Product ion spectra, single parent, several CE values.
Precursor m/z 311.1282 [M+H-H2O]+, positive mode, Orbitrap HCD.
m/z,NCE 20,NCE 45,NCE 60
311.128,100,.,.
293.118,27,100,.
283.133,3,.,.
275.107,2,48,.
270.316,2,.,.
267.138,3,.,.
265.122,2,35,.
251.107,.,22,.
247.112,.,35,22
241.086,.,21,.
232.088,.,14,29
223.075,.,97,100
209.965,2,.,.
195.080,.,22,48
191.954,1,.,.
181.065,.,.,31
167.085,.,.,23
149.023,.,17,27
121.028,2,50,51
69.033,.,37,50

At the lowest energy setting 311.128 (C19H19O4+) is the base peak; at the highest, 223.075 (C15H11O2+) is.
What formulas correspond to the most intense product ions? 293.118 C19H17O3+, 275.107 C19H15O2+, 265.122 C18H17O2+, 251.107 C17H15O2+, 247.112 C18H15O+, 241.086 C15H13O3+, 232.088 C17H12O+, 223.075 C15H11O2+. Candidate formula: C19H20O5. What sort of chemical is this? Benzenoids / Tetralins. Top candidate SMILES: CC1CC(=O)C2=C(CCC3(O)C2C(=O)c2cccc(O)c2C3O)C1. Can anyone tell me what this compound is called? Panglimycin C.
